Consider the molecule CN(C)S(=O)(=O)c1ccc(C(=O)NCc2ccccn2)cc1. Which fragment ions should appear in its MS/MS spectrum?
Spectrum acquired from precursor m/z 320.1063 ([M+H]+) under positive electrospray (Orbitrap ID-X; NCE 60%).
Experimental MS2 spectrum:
42.0336:3[C2H4N+] 65.0382:7 79.0537:3[C6H7+] 92.0160:16[C2H6NOS+] 92.0490:12[C6H6N+] 105.0330:3[C7H5O+] 110.0596:34 120.0804:9 148.0752:100 212.0375:10[C9H10NO3S+]
